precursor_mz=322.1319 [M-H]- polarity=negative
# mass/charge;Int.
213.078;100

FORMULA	C17H17N5O2
PRECURSOR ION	C17H16N5O2-
FRAGMENTS	213.078 C11H9N4O-
GROUPS	benzene ring, imidazole
SMILES	Cc1noc(C)c1CN1CC(O)=C(c2nc3ccccc3[nH]2)C1=N
INSTRUMENT	Orbitrap ID-X
COLLISION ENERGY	NCE 30%
